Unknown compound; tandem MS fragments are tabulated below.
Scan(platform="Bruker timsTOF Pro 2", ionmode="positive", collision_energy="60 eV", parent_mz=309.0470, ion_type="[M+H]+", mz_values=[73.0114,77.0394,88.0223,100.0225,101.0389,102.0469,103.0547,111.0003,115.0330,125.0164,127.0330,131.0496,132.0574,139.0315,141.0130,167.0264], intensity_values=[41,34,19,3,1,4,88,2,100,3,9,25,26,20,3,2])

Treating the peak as [M+H]+ leaves a neutral of 309.0470 - 1.0073 = 308.0397 Da.
Elemental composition C14H13ClN2O2S (+3.6 ppm, RDBE 9), picked from 88 formulas within 10 ppm.
Reading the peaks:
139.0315 C8H8Cl+, loss of C6H6N2O2S
131.0496 C9H7O+, loss of C5H7ClN2OS
115.0330 C4H7N2S+, loss of C10H7ClO2
103.0547 C8H7+, loss of C6H7ClN2O2S
77.0394 C6H5+, loss of C8H9ClN2O2S; phenyl
Substructures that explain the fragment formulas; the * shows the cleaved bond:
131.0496 *c1ccc2c(c1)CC(*)CO2
115.0330 *Nc1ncc(C)s1
In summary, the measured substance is Cc1cnc(NC(=O)C2COc3ccc(Cl)cc3C2)s1, of composition C14H13ClN2O2S.
